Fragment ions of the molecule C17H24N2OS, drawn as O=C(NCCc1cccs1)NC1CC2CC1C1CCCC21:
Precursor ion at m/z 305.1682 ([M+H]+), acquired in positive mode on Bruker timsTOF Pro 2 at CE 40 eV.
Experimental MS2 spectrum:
Ion m/z	INTENSITY
67.0546	6
77.0393	6
79.0544	4
93.0701	9
99.0273	2
107.0860	5
111.0268	100
128.0527	3
135.1172	13
195.1495	4
